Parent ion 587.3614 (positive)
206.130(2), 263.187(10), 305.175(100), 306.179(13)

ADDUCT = [2M+Na]+
NEUTRAL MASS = 282.1856
FORMULA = C14H23FN4O
RDBE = 5
SMILES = C(F)CCN1CCN(c2cc(C)nc(COC)n2)CC1
INSTRUMENT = Bruker timsTOF Pro 2
COLLISION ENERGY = stepped 20/40/60 eV
CCS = 267.2
